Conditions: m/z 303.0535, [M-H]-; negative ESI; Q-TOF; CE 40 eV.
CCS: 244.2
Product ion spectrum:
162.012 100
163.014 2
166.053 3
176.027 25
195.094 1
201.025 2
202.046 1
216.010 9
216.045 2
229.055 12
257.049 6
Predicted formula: C15H13ClN2O3
Functional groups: carboxylic acid; amide; benzene ring; pyridine; aryl chloride
Which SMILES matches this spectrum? O=C(O)CN(C(=O)c1ccnc2cc(Cl)ccc12)C1CC1
